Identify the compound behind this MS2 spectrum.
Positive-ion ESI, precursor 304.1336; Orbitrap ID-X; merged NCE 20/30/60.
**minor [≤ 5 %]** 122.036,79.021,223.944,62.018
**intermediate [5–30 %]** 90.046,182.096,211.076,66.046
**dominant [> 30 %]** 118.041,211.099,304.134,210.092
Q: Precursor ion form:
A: [M+H]+
Q: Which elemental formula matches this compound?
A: C20H17NO2
Q: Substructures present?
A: amide; benzene ring
Q: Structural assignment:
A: O=C(Nc1ccccc1)c1ccc(COc2ccccc2)cc1
